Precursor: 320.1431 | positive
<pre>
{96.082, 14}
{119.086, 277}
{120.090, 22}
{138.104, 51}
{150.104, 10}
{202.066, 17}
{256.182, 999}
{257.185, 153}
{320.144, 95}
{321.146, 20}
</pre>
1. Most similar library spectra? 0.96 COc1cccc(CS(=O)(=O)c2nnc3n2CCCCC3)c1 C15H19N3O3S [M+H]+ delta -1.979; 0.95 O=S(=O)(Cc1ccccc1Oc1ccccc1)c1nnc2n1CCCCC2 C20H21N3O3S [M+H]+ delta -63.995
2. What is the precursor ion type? [M+H]+
3. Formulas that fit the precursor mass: C16H21N3O2S (+1.2 ppm), C11H24F3N3S2 (-1.7 ppm), C18H22ClNO2 (+6.0 ppm); 40 CHNOPSFCl formulas within 10 ppm
4. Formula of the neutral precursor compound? C16H21N3O2S
5. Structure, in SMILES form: Cc1ccc(CS(=O)(=O)c2nnc3n2CCCCC3)cc1C
6. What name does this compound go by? 3-[(3,4-dimethylphenyl)methanesulfonyl]-5H,6H,7H,8H,9H-[1,2,4]triazolo[4,3-a]azepine
7. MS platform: Bruker timsTOF Pro 2
8. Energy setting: 20 eV
9. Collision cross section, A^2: 170.2
